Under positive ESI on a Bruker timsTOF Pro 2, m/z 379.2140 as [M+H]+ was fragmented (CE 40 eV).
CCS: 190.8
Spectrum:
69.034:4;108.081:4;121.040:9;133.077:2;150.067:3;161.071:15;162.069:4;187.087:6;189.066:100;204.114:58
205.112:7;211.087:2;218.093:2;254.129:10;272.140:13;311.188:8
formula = C22H26N4O2
smiles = Cc1cccc(NC2CCN(C(=O)c3ccnc(NC(=O)C4CC4)c3)CC2)c1
